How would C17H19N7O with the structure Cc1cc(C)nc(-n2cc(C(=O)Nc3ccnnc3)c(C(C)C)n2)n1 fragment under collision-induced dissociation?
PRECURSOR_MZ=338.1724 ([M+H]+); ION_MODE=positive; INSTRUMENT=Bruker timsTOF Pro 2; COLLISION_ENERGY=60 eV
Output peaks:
67.030 -> I=16, 80.050 -> I=14, 82.066 -> I=16,
107.061 -> I=100 C6H7N2+, 131.066 -> I=13, 132.070 -> I=13,
134.072 -> I=17 C7H8N3+, 146.084 -> I=32, 147.091 -> I=20,
148.088 -> I=15, 171.092 -> I=24, 172.097 -> I=37,
175.099 -> I=28 C9H11N4+, 188.119 -> I=12, 199.099 -> I=20 C11H11N4+,
215.129 -> I=13 C12H15N4+
CCS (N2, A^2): 194.2
